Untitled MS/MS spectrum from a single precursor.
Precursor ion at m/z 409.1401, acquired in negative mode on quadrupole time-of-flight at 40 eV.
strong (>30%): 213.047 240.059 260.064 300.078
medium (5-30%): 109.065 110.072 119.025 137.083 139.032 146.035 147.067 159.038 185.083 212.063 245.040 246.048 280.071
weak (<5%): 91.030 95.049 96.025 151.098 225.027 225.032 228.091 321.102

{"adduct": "[M-H]-", "neutral_mass": "410.1478", "precursor_ion": "C18H17F4N6O-", "fragments": "300.078 C13H10F4N3O-; 260.064 C13H8F2N3O-; 213.047 C12H6FN2O-", "formula": "C18H18F4N6O", "rdbe": "11", "groups": "tertiary amine, benzene ring, pyrrolidine, trifluoromethyl, aryl fluoride", "smiles": "CCc1nc(CN2CCC(c3nc(-c4ccc(F)cc4)no3)(C(F)(F)F)C2)n[nH]1"}
